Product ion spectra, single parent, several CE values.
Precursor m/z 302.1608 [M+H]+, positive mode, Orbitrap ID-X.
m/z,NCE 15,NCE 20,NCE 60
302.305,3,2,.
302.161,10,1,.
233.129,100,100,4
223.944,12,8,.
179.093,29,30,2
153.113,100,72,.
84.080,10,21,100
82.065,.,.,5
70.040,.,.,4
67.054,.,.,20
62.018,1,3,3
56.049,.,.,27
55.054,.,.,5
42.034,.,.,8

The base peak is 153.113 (C7H13N4+) when the collision energy is low and 84.080 (C5H10N+) when it is high.
FRAGMENTS: 233.129 C13H17N2O2+; 179.093 C8H11N4O+; 153.113 C7H13N4+; 84.080 C5H10N+; 67.054 C5H7+; 56.049 C3H6N+
FORMULA: C15H19N5O2
SMILES: COc1cccc(NC(=O)N2CCCC2Cn2cncn2)c1
